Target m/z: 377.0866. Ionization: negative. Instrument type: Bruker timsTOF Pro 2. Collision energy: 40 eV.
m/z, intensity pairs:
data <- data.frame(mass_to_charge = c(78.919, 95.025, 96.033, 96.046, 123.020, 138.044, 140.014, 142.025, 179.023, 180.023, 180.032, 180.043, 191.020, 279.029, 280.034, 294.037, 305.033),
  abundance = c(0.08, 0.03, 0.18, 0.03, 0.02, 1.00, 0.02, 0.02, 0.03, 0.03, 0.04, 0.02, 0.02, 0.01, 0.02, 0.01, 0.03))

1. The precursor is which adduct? [M-H]-
2. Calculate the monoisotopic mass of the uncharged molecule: 378.0943
3. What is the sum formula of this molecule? C18H23BrN2O2
4. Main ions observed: 138.044 C6H6N2O2-; 96.033 C4H4N2O-; 95.025 C4H3N2O-; 78.919 Br-
5. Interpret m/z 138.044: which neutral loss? C12H16Br
6. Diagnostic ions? 78.919 = bromide
7. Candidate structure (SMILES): Cc1cc(CC(=O)NC(C)(CC(C)C)c2cccc(Br)c2)no1
